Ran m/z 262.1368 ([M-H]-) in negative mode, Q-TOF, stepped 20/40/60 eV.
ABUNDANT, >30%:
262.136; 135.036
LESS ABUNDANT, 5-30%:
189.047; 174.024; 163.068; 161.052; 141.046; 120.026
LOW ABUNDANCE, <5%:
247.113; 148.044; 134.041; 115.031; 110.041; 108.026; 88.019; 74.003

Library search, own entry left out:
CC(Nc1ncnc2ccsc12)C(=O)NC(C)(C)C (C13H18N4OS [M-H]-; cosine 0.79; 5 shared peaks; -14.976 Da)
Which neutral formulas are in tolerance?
C14H18FN3O (+2.6 ppm), C14H21N3S (-5.9 ppm), C9H21N5O2S (+9.4 ppm); 10 CHNOPSFCl formulas within 10 ppm
What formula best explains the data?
C14H18FN3O
Top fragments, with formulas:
189.047 C10H6FN2O-, 174.024 C9H3FN2O-, 163.068 C9H8FN2-, 161.052 C9H6FN2-, 141.046 C9H5N2-, 135.036 C7H4FN2-, 120.026 C7H3FN-, 110.041 C6H5FN-
Which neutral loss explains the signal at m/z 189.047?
C4H11N
Any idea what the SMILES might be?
CC(Nc1ccc(F)cc1C#N)C(=O)NC(C)(C)C
